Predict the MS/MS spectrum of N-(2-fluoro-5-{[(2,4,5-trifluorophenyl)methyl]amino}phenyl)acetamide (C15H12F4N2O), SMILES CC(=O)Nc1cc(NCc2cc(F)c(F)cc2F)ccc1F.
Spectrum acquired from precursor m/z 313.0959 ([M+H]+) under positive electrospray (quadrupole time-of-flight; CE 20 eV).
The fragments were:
S [>30%]: 145.0265 [C7H4F3+] 168.0698 [C8H9FN2O+]
M [5-30%]: 126.0594 271.0863 [C13H11F4N2+] 313.0969 [C15H13F4N2O+]
W [<5%]: 181.0779 [C9H10FN2O+]
CCS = 166.1
